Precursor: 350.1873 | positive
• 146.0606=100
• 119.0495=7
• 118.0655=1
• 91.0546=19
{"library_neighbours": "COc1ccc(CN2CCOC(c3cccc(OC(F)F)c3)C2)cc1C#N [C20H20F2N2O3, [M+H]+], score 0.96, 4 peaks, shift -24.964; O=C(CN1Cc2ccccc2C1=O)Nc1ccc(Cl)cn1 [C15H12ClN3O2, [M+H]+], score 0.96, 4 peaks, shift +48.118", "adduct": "[M+H]+", "formula": "C21H23N3O2", "fragments": "146.0606 C9H8NO+, 119.0495 C8H7O+, 91.0546 C7H7+", "diagnostic_ions": "91.0546 = benzyl/tropylium", "smiles": "COc1ccc(CNC2CCN(C(=O)Cc3ccccc3)C2)cc1C#N", "name": "2-methoxy-5-({[1-(2-phenylacetyl)pyrrolidin-3-yl]amino}methyl)benzonitrile", "instrument": "Bruker timsTOF Pro 2", "collision_energy": "40 eV", "ccs": "181.6"}
